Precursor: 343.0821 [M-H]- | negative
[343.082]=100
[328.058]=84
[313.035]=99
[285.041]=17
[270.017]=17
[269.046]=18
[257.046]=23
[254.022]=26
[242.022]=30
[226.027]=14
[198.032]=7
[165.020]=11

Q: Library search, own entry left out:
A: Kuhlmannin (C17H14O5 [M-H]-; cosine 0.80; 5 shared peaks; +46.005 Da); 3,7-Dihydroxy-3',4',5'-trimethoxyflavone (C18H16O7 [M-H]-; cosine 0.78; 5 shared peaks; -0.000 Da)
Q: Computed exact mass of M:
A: 344.0896
Q: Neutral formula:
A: C18H16O7
Q: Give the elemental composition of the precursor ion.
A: C18H15O7-
Q: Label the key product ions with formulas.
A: 328.058 C17H12O7-, 313.035 C16H9O7-, 269.046 C15H9O5-
Q: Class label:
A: Phenylpropanoids and polyketides / Flavonoids
Q: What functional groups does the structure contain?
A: phenol, methoxy, benzene ring
Q: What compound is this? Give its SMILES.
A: COc1cc(O)c2c(=O)c(OC)c(-c3ccc(OC)c(O)c3)oc2c1
Q: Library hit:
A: Ayanin
Q: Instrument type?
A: Orbitrap ID-X
Q: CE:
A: stepped or merged NCE 20/30/60
